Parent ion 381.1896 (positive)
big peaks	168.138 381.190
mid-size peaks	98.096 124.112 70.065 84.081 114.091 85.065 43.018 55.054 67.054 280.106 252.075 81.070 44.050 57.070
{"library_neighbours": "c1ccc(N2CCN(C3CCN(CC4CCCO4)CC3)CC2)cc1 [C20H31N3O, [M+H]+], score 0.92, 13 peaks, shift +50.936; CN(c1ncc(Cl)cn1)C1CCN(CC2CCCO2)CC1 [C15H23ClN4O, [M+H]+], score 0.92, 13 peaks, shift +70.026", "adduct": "[M+H]+", "candidate_formulas": "C19H23F3N4O (-0.2 ppm), C15H28F4O6 (+0.3 ppm), C15H30FN4O2PS (+3.2 ppm); 34 CHNOPSFCl formulas within 5 ppm", "formula": "C19H23F3N4O", "fragments": "168.138 C10H18NO+; 124.112 C8H14N+; 98.096 C6H12N+", "smiles": "FC(F)(F)c1nc(NC2CCN(CC3CCCO3)CC2)c2ccccc2n1", "instrument": "Orbitrap ID-X", "collision_energy": "stepped or merged NCE 20/45/60"}
